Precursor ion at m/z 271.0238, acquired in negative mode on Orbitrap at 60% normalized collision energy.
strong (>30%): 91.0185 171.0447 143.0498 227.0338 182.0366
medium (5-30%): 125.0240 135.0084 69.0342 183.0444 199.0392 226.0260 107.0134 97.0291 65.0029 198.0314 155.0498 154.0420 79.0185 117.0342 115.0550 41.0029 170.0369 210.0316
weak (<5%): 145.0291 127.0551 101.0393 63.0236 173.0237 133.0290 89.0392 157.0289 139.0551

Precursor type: [M-H]-. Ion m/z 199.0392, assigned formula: C12H7O3-. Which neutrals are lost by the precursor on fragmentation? CO2 (carbon dioxide) to 227.0338. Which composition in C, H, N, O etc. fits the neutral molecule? C14H8O6. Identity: 2,8-dihydroxy-9-oxo-9h-xanthene-6-carboxylic acid. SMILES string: O=C(O)c1cc(O)c2c(=O)c3cc(O)ccc3oc2c1.
